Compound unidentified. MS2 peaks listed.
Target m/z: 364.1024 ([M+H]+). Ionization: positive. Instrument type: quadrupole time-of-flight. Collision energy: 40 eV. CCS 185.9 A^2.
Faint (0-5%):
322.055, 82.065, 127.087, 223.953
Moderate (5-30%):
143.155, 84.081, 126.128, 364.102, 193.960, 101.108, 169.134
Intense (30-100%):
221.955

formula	C17H22BrN3O
name	6-bromo-N-[4-methyl-1-(propan-2-yl)pyrrolidin-3-yl]-1H-indole-2-carboxamide
smiles	CC1CN(C(C)C)CC1NC(=O)c1cc2ccc(Br)cc2[nH]1
